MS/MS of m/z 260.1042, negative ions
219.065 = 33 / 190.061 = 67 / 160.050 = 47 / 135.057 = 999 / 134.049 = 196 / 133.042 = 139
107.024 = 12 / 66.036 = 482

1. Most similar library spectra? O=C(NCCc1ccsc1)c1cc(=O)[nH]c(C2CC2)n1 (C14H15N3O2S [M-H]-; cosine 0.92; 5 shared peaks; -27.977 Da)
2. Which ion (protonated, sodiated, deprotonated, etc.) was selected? [M-H]-
3. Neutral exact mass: 261.1113
4. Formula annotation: C13H15N3O3
5. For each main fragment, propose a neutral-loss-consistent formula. 219.065 C10H9N3O3-, 190.061 C9H8N3O2-, 135.057 C7H7N2O-, 134.049 C7H6N2O-, 133.042 C7H5N2O-, 66.036 C4H4N-
6. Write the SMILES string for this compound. c1(C2CC2)nc(C(=O)NC2COCC2=C)cc(=O)[nH]1
7. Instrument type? Bruker timsTOF Pro 2
8. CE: 40 eV
9. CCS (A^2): 166.6
